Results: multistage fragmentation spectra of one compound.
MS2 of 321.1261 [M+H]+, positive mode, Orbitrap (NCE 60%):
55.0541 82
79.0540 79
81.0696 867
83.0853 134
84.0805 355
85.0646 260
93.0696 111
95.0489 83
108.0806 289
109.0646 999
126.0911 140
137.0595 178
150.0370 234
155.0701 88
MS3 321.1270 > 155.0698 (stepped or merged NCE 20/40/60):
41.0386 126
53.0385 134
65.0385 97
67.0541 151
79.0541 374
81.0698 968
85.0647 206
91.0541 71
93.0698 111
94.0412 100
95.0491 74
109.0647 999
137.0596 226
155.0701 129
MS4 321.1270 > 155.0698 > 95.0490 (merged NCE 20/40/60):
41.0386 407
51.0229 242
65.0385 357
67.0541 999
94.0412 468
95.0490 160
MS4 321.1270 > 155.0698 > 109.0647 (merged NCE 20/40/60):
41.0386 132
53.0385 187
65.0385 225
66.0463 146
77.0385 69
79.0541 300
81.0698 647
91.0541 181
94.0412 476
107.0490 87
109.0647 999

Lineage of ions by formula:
C16H21N2O3S+ -(C8H10N2S)-> C8H11O3+ -(C2H4O2)-> C6H7O+
C16H21N2O3S+ -(C8H10N2S)-> C8H11O3+ -(CH2O2)-> C7H9O+
FORMULA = C16H20N2O3S
SMILES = Cc1cccc(NC(=S)NC(=O)CC2CC(C)(C)OC2=O)c1
